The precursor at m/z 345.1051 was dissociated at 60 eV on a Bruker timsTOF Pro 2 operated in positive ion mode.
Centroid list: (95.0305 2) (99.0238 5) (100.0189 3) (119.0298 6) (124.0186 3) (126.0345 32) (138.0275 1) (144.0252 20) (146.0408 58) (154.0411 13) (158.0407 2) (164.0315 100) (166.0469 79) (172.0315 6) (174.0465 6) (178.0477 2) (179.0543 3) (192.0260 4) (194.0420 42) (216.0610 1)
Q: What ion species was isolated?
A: [M+H]+
Q: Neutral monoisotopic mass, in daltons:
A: 344.0972
Q: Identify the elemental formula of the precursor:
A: C18H15F2N2O3+
Q: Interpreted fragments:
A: 194.0420 C10H6F2NO+; 192.0260 C10H4F2NO+; 166.0469 C9H6F2N+; 164.0315 C9H4F2N+; 124.0186 C9H2N+
Q: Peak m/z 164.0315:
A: C9H4F2N+
Q: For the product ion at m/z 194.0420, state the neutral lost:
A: C8H9NO2
Q: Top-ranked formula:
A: C18H14F2N2O3
Q: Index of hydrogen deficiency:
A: 12
Q: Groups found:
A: amide, benzene ring, pyridine, morpholine, furan, aryl fluoride
Q: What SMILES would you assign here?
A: O=C(c1cnc2c(F)ccc(F)c2c1)N1CCOC(c2ccco2)C1
